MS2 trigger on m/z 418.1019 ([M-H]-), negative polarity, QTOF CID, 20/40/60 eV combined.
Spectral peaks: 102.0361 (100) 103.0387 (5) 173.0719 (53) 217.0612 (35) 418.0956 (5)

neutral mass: 419.1093
precursor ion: C20H15F3N3O4-
fragments: 217.0612 C11H9N2O3-; 173.0719 C10H9N2O-
formula: C20H16F3N3O4
groups: ester, amide, benzene ring, trifluoromethyl
smiles: CCn1nc(C(=O)OCC(=O)Nc2ccccc2C(F)(F)F)c2ccccc2c1=O
